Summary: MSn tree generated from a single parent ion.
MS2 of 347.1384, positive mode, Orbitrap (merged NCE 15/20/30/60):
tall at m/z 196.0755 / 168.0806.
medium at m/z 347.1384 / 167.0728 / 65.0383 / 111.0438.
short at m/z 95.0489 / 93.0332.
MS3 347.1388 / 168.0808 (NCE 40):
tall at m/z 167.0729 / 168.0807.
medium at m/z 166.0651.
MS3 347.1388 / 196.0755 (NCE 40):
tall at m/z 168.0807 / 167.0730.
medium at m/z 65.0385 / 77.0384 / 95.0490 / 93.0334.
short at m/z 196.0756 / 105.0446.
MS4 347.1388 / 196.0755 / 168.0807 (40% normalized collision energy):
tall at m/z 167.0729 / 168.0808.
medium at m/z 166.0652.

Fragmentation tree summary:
C21H19N2O3+, minus C9H9NO3 gives C12H10N+
C21H19N2O3+, minus C8H9NO2 gives C13H10NO+, minus CO gives C12H10N+
How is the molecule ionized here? [M+H]+
MolecularFormula: C21H18N2O3
Best-matching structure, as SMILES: CC(=O)Nc1cccc(OC(=O)N(c2ccccc2)c2ccccc2)c1
What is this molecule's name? 3-(acetylamino)phenyl diphenylcarbamate
